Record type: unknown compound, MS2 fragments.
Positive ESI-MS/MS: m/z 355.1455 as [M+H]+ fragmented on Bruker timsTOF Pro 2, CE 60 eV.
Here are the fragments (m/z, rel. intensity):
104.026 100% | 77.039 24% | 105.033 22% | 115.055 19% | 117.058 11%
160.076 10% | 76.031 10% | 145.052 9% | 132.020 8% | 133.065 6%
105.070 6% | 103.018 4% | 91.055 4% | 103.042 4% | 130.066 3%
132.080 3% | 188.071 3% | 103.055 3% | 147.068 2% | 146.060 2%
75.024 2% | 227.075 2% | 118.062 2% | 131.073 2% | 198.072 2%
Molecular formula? C20H19FN2O3
Which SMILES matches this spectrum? O=C(NC1CC1)c1ccc(C(=O)N2CCOc3ccc(F)cc3C2)cc1
